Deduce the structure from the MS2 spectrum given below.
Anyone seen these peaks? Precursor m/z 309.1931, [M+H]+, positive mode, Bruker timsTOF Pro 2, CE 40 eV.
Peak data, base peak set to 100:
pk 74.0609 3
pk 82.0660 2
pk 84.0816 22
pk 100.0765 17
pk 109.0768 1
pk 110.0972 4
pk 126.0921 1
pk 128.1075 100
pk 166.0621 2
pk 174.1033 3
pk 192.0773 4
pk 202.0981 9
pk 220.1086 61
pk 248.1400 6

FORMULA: C15H24N4O3
NAME: ethyl 2-{[1-(2-hydroxyethyl)piperidin-3-yl]amino}-4-methylpyrimidine-5-carboxylate
SMILES: CCOC(=O)c1cnc(NC2CCCN(CCO)C2)nc1C
